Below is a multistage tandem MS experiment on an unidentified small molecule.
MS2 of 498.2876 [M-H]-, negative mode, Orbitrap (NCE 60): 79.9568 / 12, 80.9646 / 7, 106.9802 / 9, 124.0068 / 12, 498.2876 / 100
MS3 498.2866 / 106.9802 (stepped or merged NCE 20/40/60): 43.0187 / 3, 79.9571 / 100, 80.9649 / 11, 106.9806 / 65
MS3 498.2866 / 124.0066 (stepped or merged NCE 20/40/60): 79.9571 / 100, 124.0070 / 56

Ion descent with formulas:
C26H44NO6S-, minus C24H41NO3 gives C2H3O3S-
C26H44NO6S-, minus C24H38O3 gives C2H6NO3S-
Formula	C26H45NO6S
Class	Lipids and lipid-like molecules > Steroids and steroid derivatives > Bile acids, alcohols and derivatives
Smiles	CC(CCC(=O)NCCS(=O)(=O)O)C1CCC2C3CCC4CC(O)CCC4(C)C3CC(O)C12C
Name	Taurodeoxycholic acid
Main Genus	Homo
